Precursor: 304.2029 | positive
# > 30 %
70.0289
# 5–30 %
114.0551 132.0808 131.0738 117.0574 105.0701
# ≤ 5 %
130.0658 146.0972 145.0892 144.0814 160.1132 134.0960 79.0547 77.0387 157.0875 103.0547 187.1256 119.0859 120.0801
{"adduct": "[M+H]+", "neutral_mass": "303.1947", "formula": "C17H25N3O2", "precursor_ion": "C17H26N3O2+", "groups": "aniline nitrogen, urea, benzene ring, piperazine, morpholine", "smiles": "C(=O)(N1CCOCC1)N1CCN(c2c(C)cccc2C)CC1", "instrument": "Bruker timsTOF Pro 2", "collision_energy": "60 eV", "ccs": "170.1"}
